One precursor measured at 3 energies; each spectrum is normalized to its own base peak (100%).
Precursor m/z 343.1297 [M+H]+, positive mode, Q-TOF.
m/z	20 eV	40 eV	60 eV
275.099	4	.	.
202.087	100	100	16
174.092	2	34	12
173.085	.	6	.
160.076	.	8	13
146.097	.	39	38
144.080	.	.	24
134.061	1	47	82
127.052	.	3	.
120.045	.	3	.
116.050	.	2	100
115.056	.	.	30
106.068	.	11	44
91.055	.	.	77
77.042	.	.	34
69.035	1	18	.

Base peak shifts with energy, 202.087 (C12H12NO2+) first, then 116.050 (C8H6N+) at the top of the ramp.
FRAGMENTS: 202.087 C12H12NO2+, 174.092 C11H12NO+, 160.076 C10H10NO+, 146.097 C10H12N+, 134.061 C8H8NO+, 116.050 C8H6N+, 106.068 C7H8N+, 91.055 C7H7+
FORMULA: C18H18N2O5
SMILES: N(Cc1ccc(C(=O)O)o1)C(=O)c1ccccc1N(C)C(=O)C1CC1
